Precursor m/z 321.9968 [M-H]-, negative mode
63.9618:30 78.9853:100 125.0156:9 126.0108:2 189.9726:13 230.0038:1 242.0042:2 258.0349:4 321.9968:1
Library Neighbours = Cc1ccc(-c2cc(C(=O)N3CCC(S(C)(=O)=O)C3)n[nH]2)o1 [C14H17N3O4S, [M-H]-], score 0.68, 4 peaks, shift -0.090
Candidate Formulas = C6H15Cl2N5O2S2 (-1.1 ppm), C9H5ClF3N5O3 (+2.4 ppm), C14H11Cl2N3S (-3.1 ppm), C11H14ClNO4S2 (-3.7 ppm); 41 CHNOPSFCl formulas within 5 ppm
Formula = C11H14ClNO4S2
Precursor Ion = C11H13ClNO4S2-
Smiles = CC1(NS(=O)(=O)c2ccc(Cl)cc2)CCS(=O)(=O)C1
Instrument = Orbitrap ID-X
Collision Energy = NCE 45%
